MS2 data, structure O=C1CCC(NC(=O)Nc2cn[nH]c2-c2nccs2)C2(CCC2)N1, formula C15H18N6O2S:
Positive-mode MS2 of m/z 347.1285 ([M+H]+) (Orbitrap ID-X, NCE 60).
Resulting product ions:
-----
#1 58.995,7
#2 99.014,3
#3 110.006,8
#4 111.001,5
#5 112.021,5
#6 113.017,5
#7 123.013,5
#8 137.017,55
#9 138.091,4 = C8H12NO+
#10 140.028,4
#11 167.039,19 = C6H7N4S+
#12 193.018,100 = C7H5N4OS+
-----
